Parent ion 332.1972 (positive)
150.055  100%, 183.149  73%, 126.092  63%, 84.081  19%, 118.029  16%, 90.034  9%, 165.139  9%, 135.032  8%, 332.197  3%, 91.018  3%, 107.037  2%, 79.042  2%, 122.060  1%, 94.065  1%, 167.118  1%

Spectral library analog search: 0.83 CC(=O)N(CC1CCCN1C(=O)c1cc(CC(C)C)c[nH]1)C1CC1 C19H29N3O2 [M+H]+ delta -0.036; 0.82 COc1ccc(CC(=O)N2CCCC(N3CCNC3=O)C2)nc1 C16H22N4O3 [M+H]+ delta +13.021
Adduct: [M+H]+
Monoisotopic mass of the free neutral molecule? 331.1896
Formulas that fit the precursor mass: C9H27FN7O3P (+0.7 ppm), C18H25N3O3 (+1.0 ppm), C16H27F2N3S (+1.7 ppm); 24 CHNOPSFCl formulas within 10 ppm
Identify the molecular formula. C18H25N3O3
Ion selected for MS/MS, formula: C18H26N3O3+
Predicted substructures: amide; methoxy; pyridine; pyrrolidine
Putative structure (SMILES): COc1cc(CC(=O)N2CCCC2CN(C(C)=O)C2CC2)ccn1
Give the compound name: N-cyclopropyl-N-({1-[2-(2-methoxypyridin-4-yl)acetyl]pyrrolidin-2-yl}methyl)acetamide
Which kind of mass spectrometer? Bruker timsTOF Pro 2
CE: 20/40/60 eV combined
Collision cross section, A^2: 177.0
